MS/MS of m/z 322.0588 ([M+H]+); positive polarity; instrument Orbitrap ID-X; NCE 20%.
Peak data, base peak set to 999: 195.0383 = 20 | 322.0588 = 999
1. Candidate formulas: C9H17F2NO5S2 (-0.3 ppm), C13H12FN5S2 (-0.9 ppm), C13H4FN9O (-2.4 ppm), C8H12F4N3O4P (+4.3 ppm), C8H16FNO9S (-4.5 ppm); 36 CHNOPSFCl formulas within 5 ppm
2. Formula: C13H12FN5S2
3. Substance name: 6-fluoro-2-[4-(1,2,5-thiadiazol-3-yl)piperazin-1-yl]-1,3-benzothiazole
4. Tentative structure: Fc1ccc2nc(N3CCN(c4cnsn4)CC3)sc2c1
